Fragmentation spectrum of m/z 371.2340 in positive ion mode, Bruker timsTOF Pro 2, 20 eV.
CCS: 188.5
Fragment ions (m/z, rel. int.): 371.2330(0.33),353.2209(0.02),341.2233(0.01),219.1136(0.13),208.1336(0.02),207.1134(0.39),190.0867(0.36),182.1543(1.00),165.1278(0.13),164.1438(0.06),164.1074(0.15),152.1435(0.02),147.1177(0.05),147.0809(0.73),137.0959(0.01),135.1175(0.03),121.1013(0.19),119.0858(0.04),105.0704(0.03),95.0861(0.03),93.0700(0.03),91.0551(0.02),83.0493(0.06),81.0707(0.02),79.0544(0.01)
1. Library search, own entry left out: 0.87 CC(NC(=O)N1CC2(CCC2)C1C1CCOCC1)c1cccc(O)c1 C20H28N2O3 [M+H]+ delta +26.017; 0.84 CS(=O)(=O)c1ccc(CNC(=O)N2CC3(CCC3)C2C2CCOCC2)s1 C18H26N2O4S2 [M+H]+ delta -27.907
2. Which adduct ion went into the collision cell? [M+H]+
3. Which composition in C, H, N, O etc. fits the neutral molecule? C22H30N2O3
4. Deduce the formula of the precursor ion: C22H31N2O3+
5. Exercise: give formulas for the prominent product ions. 207.1134 C11H15N2O2+, 190.0867 C11H12NO2+, 182.1543 C11H20NO+, 147.0809 C10H11O+, 121.1013 C9H13+
6. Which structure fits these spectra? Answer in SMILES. c12ccc(CCNC(=O)N3CC4(CCC4)C3C3CCOCC3)cc1CCO2
7. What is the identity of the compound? N-[2-(2,3-dihydro-1-benzofuran-5-yl)ethyl]-1-(oxan-4-yl)-2-azaspiro[3.3]heptane-2-carboxamide
